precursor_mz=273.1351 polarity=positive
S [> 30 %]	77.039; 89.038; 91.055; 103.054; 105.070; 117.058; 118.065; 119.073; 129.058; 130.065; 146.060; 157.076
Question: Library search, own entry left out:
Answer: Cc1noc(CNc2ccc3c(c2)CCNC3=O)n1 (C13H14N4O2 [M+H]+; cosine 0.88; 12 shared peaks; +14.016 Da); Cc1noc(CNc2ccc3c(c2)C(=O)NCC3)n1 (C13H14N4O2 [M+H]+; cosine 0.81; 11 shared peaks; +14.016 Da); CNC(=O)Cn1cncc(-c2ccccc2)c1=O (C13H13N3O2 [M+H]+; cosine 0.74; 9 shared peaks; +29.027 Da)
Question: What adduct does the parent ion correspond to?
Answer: [M+H]+
Question: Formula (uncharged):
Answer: C14H16N4O2
Question: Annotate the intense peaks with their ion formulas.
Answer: 130.065 C9H8N+, 118.065 C8H8N+, 117.058 C8H7N+, 103.054 C8H7+, 91.055 C7H7+
Question: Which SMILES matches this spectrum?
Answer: c1c(NCc2nc(CC)no2)ccc2c1CCNC2=O
Question: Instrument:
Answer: Bruker timsTOF Pro 2
Question: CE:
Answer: 60 eV
Question: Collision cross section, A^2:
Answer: 169.1
